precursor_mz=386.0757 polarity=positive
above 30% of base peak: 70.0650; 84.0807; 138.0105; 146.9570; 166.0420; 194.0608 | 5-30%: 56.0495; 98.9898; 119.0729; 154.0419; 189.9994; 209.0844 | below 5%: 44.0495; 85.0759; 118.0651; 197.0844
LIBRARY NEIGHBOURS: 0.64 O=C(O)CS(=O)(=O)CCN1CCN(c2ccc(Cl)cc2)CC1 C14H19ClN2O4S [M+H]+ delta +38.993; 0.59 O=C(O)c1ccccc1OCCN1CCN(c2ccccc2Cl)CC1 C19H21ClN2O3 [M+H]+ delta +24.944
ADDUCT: [M+H]+
FORMULA: C16H20ClN3O2S2
FRAGMENTS: 146.9570 C4H3O2S2+; 138.0105 C7H5ClN+; 84.0807 C5H10N+
SMILES: N(CCN1CCN(c2ccc(Cl)cc2)CC1)S(=O)(=O)c1cccs1
INSTRUMENT: Orbitrap ID-X
COLLISION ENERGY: 60% (normalized)
